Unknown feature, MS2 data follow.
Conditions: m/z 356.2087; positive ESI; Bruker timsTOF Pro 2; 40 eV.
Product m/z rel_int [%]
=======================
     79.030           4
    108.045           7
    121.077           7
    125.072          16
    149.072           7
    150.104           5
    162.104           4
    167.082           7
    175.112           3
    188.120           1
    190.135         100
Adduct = [M+H]+
Formula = C19H25N5O2
Smiles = c1(CNC(C)=O)cc(OC2CCN(c3ccnc(C(C)C)n3)C2)ccn1
